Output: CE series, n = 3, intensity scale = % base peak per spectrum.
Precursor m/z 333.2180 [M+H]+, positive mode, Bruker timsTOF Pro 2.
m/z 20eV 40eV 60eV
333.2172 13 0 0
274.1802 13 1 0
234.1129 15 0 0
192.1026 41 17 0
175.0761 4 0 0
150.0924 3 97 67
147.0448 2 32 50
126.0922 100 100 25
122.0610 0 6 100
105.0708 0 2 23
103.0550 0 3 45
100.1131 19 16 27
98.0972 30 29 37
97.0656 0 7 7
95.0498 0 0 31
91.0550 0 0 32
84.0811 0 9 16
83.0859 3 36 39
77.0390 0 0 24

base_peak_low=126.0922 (C7H12NO+); base_peak_high=122.0610 (C7H8NO+)
{"fragments": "274.1802 C17H24NO2+; 234.1129 C13H16NO3+; 192.1026 C11H14NO2+; 150.0924 C9H12NO+; 147.0448 C9H7O2+; 126.0922 C7H12NO+; 122.0610 C7H8NO+; 105.0708 C8H9+", "formula": "C19H28N2O3", "smiles": "C(=O)(CC(NC(C)=O)c1ccccc1OCC)N1CCC(C)CC1"}
